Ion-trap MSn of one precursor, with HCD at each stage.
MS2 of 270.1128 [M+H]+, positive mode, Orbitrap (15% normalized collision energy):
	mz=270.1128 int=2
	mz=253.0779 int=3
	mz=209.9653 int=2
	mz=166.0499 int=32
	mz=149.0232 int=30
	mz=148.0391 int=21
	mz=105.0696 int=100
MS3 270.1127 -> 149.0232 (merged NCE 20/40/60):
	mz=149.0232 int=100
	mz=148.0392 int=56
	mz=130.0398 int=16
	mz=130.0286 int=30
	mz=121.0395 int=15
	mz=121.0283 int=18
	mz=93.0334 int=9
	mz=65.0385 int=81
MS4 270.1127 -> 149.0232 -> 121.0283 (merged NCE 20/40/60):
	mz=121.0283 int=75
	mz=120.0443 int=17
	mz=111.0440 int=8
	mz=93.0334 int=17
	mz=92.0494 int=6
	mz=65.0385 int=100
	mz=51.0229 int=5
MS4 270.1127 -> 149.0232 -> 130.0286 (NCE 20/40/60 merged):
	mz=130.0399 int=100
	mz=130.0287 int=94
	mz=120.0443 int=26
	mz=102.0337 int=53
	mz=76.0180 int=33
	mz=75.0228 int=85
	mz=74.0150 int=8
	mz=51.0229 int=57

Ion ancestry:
C16H16NO3+ -(C8H11N)-> C8H5O3+ -(CO)-> C7H5O2+
Give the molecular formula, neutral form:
C16H15NO3
Candidate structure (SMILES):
CC(NC(=O)c1ccccc1C(=O)O)c1ccccc1
